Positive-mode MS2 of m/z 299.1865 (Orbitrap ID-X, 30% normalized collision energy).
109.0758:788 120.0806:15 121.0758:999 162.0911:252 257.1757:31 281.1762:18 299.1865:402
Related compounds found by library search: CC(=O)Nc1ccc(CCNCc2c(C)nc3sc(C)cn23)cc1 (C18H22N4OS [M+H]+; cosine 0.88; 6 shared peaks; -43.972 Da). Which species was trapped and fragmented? [M+H]+. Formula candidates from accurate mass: C13H27FO6 (+0.2 ppm), C17H22N4O (-0.5 ppm), C14H23FN4O2 (-4.3 ppm); 10 CHNOPSFCl formulas within 5 ppm. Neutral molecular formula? C17H22N4O. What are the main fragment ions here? 257.1757 C15H21N4+, 162.0911 C10H12NO+, 121.0758 C7H9N2+, 109.0758 C6H9N2+. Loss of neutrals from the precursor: C2H2O (ketene) to 257.1757. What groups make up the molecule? amide, secondary amine, benzene ring, imidazole. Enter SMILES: CC(=O)Nc1cccc(C(C)NCc2cnc3n2CCC3)c1.
